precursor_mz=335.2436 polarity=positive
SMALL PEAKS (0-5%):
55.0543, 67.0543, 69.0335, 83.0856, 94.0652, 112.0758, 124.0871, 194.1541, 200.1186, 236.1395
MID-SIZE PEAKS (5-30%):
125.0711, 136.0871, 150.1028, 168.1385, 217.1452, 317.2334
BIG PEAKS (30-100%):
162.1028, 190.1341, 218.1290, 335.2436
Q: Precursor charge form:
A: [M+H]+
Q: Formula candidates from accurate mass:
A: C13H31ClN8 (+0.9 ppm), C18H30N4O2 (-1.7 ppm), C11H27FN10O (+3.0 ppm); 6 CHNOPSFCl formulas within 5 ppm
Q: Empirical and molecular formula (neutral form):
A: C18H30N4O2
Q: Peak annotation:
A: 317.2334 C18H29N4O+, 218.1290 C12H16N3O+, 190.1341 C11H16N3+, 162.1028 C9H12N3+, 136.0871 C7H10N3+
Q: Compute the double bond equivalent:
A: 6
Q: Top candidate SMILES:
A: CCC(C)C(CO)NC(=O)C1CCCN(c2nc(C)cc(C)n2)C1
Q: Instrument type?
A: Orbitrap ID-X
Q: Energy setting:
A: stepped or merged NCE 20/45/60
